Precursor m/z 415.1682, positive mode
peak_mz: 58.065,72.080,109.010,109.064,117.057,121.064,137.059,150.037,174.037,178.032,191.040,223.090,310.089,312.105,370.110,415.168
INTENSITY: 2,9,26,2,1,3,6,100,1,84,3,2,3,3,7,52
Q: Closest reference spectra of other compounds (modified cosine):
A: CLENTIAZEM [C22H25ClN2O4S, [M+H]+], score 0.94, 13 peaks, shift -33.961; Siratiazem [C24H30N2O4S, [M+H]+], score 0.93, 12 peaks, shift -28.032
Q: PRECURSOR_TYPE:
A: [M+H]+
Q: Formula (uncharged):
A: C22H26N2O4S
Q: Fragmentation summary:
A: 178.032 C9H8NOS+; 150.037 C8H8NS+; 109.010 C6H5S+
Q: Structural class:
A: Organoheterocyclic compounds / Benzothiazepines
Q: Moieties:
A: ester, lactam, methoxy, tertiary amine, thioether, benzene ring
Q: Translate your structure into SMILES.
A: COc1ccc(C2Sc3ccccc3N(CCN(C)C)C(=O)C2OC(C)=O)cc1
Q: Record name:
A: diltiazem
Q: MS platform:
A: Orbitrap ID-X
Q: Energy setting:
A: stepped or merged NCE 15/20/30/60
